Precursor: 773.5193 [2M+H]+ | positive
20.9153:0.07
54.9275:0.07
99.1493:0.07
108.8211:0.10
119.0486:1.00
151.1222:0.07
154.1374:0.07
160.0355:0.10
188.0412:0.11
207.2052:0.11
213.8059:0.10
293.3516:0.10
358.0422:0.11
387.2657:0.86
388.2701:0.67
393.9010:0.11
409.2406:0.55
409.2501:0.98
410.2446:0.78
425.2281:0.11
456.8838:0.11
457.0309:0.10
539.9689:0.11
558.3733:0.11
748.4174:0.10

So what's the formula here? C23H34N2O3. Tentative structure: O(C1CCCCC1)C(CC)C(=O)NC1CCN(C(=O)c2ccc(C)cc2)CC1. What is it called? 2-(cyclohexyloxy)-N-[1-(4-methylbenzoyl)piperidin-4-yl]butanamide. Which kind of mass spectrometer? Bruker timsTOF Pro 2. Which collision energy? stepped 20/40/60 eV. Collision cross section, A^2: 279.7.
